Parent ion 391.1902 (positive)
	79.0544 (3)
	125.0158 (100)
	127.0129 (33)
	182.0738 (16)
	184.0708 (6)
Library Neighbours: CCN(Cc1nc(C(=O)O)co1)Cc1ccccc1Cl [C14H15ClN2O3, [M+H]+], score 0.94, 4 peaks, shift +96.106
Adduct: [M+H]+
Formula: C20H27ClN4O2
Precursor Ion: C20H28ClN4O2+
Smiles: CCN(CC(=O)NC1CC(Cn2cccn2)CC1O)Cc1ccc(Cl)cc1
Instrument: Bruker timsTOF Pro 2
Collision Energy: 40 eV
Ccs: 192.4
